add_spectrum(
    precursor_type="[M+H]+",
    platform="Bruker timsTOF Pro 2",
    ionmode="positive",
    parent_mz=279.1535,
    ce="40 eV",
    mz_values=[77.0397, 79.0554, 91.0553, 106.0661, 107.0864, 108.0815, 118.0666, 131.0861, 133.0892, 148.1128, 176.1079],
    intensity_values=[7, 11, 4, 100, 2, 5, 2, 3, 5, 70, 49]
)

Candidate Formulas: C15H22N2OS (+3.4 ppm), C13H24FO3P (+5.4 ppm), C17H20F2O (-7.2 ppm), C8H19FN8S (+8.9 ppm), C16H23O2P (+9.6 ppm); 18 CHNOPSFCl formulas within 10 ppm
Formula: C15H22N2OS
Fragments: 176.1079 C11H14NO+; 148.1128 C10H14N+; 133.0892 C9H11N+; 131.0861 C10H11+; 108.0815 C7H10N+; 106.0661 C7H8N+; 91.0553 C7H7+; 77.0397 C6H5+
Smiles: Cc1ccc(C(=O)N2CCSCC2)cc1NC(C)C
